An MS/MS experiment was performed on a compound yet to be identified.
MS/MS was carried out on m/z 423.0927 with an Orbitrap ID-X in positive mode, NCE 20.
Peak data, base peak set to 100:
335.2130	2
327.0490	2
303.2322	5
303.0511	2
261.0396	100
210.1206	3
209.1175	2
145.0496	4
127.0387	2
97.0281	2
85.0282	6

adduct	[M+H]+
formula	C19H18O11
smiles	C1(O)C(CO)OC(Oc2cc(O)c3c(=O)c4c(O)ccc(O)c4oc3c2)C(O)C1O
